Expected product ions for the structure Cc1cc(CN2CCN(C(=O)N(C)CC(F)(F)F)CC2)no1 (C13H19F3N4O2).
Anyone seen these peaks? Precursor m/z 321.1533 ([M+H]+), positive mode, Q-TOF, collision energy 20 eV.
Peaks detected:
[125.0719,3]
[166.0985,5]
[180.1140,3]
[208.1088,100]
[238.1166,12]
[321.1537,41]
